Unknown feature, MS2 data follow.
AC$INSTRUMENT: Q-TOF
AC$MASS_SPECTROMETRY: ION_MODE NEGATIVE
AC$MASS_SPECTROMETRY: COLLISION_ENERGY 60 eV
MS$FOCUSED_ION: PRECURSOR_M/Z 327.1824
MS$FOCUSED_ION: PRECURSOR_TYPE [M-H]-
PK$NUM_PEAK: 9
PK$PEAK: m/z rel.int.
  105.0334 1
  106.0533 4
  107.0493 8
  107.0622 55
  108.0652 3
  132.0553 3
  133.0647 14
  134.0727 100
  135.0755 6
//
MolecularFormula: C18H24N4O2
Please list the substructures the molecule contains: urea; pyrimidine
What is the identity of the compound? 1-(2-cyclopropylpyrimidin-5-yl)-3-{4-oxaspiro[bicyclo[3.2.0]heptane-6,1'-cyclopentan]-7-yl}urea
Please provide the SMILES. O=C(Nc1cnc(C2CC2)nc1)NC1C2CCOC2C12CCCC2
